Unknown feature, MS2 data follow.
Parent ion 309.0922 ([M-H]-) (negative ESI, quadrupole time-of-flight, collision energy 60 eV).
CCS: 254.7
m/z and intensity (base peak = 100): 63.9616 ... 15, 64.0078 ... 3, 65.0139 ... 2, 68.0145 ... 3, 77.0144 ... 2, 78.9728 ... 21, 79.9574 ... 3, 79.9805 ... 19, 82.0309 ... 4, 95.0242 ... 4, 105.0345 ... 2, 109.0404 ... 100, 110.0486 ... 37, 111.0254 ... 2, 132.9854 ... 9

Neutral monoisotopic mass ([M-H]-): 309.0922 + 1.0073 = 310.0995 Da
At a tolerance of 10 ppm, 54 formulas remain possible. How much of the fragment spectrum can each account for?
C13H16FN4O2P 0.0 ppm, 92%
C11H19FN2O5S -1.3 ppm, 96%
C14H18N2O4S +2.4 ppm, 100%
C9H19ClN6O2S +5.2 ppm, 94%
C8H19N6O3PS +5.7 ppm, 96%
The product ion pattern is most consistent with C14H18N2O4S (mass error +2.4 ppm, RDBE 7).
So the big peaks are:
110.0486 C5H6N2O-, loss of C9H11O3S
109.0404 C5H5N2O-, loss of C9H12O3S
95.0242 C4H3N2O-, loss of C10H14O3S
82.0309 C4H4NO-, loss of C10H13NO3S
79.9805 H2NO2S-, loss of C14H15NO2
78.9728 HNO2S-, loss of C14H16NO2
63.9616 O2S-, loss of C14H17N2O2
Taken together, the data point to COCc1ccccc1CS(=O)(=O)Nc1onc(C)c1C (C14H18N2O4S).
